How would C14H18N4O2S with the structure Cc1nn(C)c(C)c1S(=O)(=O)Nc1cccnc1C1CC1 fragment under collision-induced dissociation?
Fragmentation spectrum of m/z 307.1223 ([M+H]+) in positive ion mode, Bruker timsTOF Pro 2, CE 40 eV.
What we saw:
over 30% at m/z 119.061 [C7H7N2+]	133.077 [C8H9N2+].
5 to 30% at m/z 132.069 [C8H8N2+]	173.039.
up to 5% at m/z 118.066 [C8H8N+]	111.093 [C6H11N2+]	106.066 [C7H8N+]	131.061 [C8H7N2+].
